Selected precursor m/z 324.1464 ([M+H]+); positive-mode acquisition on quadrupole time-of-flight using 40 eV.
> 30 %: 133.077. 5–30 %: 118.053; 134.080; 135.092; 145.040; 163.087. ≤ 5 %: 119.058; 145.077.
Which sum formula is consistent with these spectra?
C17H17N5O2
In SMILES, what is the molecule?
O=C(NC1(c2ncccn2)CCOCC1)c1n[nH]c2ccccc12
